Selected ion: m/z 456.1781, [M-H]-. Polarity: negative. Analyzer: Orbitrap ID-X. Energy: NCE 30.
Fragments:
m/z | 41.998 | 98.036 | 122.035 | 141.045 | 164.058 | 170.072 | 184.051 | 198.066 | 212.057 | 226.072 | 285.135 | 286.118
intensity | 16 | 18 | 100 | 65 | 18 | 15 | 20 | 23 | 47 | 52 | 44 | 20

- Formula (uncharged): C24H23N7O3
- Proposed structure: O=C(Cn1cnc2c(nnn2-c2ccccc2)c1=O)NCc1ccccc1CN1CCCC1=O
